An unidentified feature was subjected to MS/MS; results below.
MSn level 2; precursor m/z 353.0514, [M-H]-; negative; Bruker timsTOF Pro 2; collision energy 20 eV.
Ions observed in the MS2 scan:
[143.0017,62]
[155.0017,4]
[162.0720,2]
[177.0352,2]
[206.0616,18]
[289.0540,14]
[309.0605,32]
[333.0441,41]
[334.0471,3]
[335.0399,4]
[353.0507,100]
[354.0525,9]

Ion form [M-H]-; neutral M computed as 353.0514 + 1.0073 = 354.0587.
Mass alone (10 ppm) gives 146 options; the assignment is C16H13ClF2N2O3, error +1.1 ppm, RDBE 10.
Breaking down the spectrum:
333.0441 C16H11ClFN2O3-, loss of hydrogen fluoride (FH)
309.0605 C15H12ClF2N2O-, loss of carbon dioxide (CO2)
289.0540 C15H11ClFN2O-, loss of CHFO2
155.0017 C6H4ClN2O-, loss of C10H8F2O2
143.0017 C5H4ClN2O-, loss of C11H8F2O2
Correct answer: O=C(O)C1CN(C(=O)c2cc(Cl)c[nH]2)CC1c1ccc(F)cc1F with formula C16H13ClF2N2O3
Isomers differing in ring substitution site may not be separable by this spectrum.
